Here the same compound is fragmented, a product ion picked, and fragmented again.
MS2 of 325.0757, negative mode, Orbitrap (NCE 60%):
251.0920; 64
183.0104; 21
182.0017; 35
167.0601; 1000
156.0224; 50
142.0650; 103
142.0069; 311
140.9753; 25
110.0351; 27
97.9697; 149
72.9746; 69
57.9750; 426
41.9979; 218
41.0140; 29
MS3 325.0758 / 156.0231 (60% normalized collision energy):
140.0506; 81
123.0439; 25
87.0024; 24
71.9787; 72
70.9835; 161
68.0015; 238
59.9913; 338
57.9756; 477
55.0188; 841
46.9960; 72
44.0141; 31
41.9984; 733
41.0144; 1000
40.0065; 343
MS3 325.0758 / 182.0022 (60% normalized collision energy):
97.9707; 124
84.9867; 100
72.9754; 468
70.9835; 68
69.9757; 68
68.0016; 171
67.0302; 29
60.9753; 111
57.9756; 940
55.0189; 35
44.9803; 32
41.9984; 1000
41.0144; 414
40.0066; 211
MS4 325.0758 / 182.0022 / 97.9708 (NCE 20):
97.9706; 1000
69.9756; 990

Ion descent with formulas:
C16H13N4O2S-, minus C11H7NO gives C5H6N3OS-
C16H13N4O2S-, minus C10H9N gives C6H4N3O2S-
adduct	[M-H]-
formula	C16H14N4O2S
smiles	Cc1n[nH]c(SCC(=O)Nc2ccc3ccccc3c2)nc1=O
